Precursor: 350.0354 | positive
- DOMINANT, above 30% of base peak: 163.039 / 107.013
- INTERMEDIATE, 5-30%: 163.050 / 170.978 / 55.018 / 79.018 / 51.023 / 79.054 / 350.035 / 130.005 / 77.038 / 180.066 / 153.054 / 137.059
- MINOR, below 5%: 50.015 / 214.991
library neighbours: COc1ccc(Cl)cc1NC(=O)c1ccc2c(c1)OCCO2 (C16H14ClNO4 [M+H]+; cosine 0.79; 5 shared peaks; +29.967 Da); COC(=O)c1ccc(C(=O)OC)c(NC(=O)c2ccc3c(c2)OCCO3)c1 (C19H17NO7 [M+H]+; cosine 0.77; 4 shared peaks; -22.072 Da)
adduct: [M+H]+
candidate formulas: C9H13ClN7O2PS (+1.0 ppm), C15H12ClN3O3S (-1.9 ppm), C23H8ClNO (-3.8 ppm); 59 CHNOPSFCl formulas within 5 ppm
formula: C15H12ClN3O3S
rdbe: 11
smiles: O1CCOc2ccc(C(=O)NC(=S)Nc3ccc(Cl)cn3)cc21
instrument: Orbitrap ID-X, MSn scans merged into one pseudo-MS2
collision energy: merged NCE 15/20/40/60
